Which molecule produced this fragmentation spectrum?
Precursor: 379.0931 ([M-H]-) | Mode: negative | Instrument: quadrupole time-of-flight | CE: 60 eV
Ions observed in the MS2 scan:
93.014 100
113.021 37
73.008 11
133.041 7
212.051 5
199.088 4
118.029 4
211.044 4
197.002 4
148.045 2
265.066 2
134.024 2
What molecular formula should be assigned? C18H18F2N2O3S. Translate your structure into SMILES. c1(F)ccc(C(=O)Nc2ccc(S(=O)(=O)NC3CCCC3)cc2)c(F)c1.
